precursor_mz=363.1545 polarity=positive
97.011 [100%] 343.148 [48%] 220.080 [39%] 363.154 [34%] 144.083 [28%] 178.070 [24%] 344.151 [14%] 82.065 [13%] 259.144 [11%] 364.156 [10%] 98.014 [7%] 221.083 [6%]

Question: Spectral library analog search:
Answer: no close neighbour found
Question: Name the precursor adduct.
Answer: [M+H]+
Question: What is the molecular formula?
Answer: C19H23FN2O2S
Question: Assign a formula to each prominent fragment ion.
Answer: 343.148 C19H23N2O2S+; 259.144 C15H19N2O2+; 144.083 C7H11FNO+; 97.011 C5H5S+; 82.065 C5H8N+
Question: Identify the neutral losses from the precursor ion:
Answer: FH (hydrogen fluoride) to 343.148
Question: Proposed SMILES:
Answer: COc1ccc(N(Cc2cccs2)C(=O)CC2CCNCC2F)cc1
Question: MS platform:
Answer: Bruker timsTOF Pro 2
Question: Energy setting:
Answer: 20 eV
Question: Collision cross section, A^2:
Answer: 187.5
